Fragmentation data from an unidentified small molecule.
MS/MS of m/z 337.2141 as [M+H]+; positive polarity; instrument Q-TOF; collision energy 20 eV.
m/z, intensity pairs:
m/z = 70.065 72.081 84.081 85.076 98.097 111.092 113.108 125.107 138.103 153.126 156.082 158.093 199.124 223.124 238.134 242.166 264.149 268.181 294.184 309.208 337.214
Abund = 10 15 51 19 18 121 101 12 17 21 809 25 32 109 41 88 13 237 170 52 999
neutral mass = 336.2062
precursor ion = C19H25N6+
fragments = 268.181 C17H22N3+, 242.166 C15H20N3+, 238.134 C15H16N3+, 223.124 C15H15N2+, 156.082 C11H10N+, 113.108 C6H13N2+, 111.092 C6H11N2+, 84.081 C5H10N+
formula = C19H24N6
rdbe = 11
groups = tertiary amine, benzene ring, pyridine, pyrrolidine
smiles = Cc1cc(CN2CC(N(C)C)C(n3ccnn3)C2)cc2cccnc12
